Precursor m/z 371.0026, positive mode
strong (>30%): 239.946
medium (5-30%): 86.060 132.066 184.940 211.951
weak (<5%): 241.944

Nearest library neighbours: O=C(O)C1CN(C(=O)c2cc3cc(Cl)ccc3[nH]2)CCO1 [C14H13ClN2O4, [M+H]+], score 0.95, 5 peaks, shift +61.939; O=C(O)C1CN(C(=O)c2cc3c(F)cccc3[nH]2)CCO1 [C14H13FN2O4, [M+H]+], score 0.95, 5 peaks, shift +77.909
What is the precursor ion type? [M+H]+
MolecularFormula: C14H12BrFN2O4
SMILES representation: O=C(O)C1CN(C(=O)c2cc3c(F)cc(Br)cc3[nH]2)CCO1
Which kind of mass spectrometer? Bruker timsTOF Pro 2
Which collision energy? 40 eV
Collision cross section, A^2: 172.8
